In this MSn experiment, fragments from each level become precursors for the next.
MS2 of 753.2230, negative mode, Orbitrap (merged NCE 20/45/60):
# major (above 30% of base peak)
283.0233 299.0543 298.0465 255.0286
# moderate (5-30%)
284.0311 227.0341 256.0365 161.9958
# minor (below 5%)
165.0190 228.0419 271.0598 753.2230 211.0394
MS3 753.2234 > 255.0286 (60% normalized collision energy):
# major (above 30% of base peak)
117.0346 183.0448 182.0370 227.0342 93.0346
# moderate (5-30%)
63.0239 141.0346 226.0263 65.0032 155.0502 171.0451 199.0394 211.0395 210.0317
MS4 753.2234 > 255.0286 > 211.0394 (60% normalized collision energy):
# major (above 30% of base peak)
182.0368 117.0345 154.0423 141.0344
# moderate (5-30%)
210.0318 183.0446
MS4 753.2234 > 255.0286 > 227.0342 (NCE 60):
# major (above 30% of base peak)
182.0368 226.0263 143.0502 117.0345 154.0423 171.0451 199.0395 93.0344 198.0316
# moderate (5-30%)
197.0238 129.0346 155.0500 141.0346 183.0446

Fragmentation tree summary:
C34H41O19- -(C20H34O14)-> C14H7O5- -(CO2)-> C13H7O3-
C34H41O19- -(C20H34O14)-> C14H7O5- -(CO)-> C13H7O4-
{"adduct": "[M-H]-", "formula": "C34H42O19", "class": "Flavonoid glycosides", "np_class": "Shikimates and Phenylpropanoids / Flavonoids", "name": "Catharticin", "smiles": "C1(O)C(O)C(COC2OC(C)C(O)C(OC3OC(C)C(O)C(O)C3O)C2O)OC(Oc2c(-c3ccc(O)cc3)oc3cc(OC)cc(O)c3c2=O)C1O"}
